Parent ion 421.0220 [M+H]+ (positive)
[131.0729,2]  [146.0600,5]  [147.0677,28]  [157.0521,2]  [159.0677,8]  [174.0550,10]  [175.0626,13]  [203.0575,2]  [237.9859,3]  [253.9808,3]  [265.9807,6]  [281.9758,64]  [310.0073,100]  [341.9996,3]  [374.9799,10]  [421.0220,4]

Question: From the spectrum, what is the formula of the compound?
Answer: C18H17BrN2O3S
Question: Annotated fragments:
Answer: 374.9799 C16H12BrN2O2S+; 310.0073 C13H13BrNO3+; 281.9758 C11H9BrNO3+; 265.9807 C11H9BrNO2+; 237.9859 C10H9BrNO+
Question: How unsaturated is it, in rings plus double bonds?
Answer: 11
Question: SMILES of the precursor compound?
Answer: CCOC(=O)c1c(CSc2ccccn2)n(C)c2cc(Br)c(O)cc12
Question: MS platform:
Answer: Orbitrap ID-X, MSn scans merged into one pseudo-MS2
Question: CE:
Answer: merged NCE 15/20/40/60
